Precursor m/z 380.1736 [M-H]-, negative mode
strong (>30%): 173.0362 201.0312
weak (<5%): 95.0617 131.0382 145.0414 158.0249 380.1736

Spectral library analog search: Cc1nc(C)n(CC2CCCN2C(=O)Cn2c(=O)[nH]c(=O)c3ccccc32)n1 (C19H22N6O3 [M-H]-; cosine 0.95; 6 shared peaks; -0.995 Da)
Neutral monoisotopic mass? 381.1801
Formula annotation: C20H23N5O3
Peak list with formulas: 201.0312 C10H5N2O3-; 173.0362 C9H5N2O2-; 145.0414 C8H5N2O-
Substructure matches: amide; benzene ring; pyrrolidine; imidazole; pyrimidine
Molecular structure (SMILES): CCc1nccn1CC1CCCN1C(=O)Cn1c(=O)[nH]c(=O)c2ccccc21
MS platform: Bruker timsTOF Pro 2
Collision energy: 40 eV
CCS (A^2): 191.3
